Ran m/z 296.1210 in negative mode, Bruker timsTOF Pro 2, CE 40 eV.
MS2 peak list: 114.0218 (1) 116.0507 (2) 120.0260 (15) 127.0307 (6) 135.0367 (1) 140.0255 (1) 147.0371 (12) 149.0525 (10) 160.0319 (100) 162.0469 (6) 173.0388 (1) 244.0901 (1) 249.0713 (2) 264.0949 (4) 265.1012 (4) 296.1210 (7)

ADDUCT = [M-H]-
NEUTRAL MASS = 297.1277
PRECURSOR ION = C17H15FN3O-
FRAGMENTS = 160.0319 C8H3FN3-, 149.0525 C8H6FN2-, 147.0371 C8H4FN2-
FORMULA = C17H16FN3O
RDBE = 11
SMILES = COCc1cccc(CNc2ncnc3ccc(F)cc23)c1
